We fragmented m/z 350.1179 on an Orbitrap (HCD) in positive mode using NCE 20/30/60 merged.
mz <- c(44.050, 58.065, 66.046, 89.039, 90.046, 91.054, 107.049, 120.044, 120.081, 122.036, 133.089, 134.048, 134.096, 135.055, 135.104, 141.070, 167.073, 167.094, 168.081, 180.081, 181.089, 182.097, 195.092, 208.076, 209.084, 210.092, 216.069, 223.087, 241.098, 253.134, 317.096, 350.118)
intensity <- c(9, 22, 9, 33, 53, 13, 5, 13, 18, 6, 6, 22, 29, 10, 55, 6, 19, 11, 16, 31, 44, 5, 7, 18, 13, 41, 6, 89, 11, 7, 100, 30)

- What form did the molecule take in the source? [M+H]+
- What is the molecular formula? C16H19N3O4S
- Classification: Benzene and substituted derivatives / Benzenesulfonamides
- Annotated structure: CN(C)Cc1ccc(S(=O)(=O)n2ccc(C=CC(=O)NO)c2)cc1
- Name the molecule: Resminostat
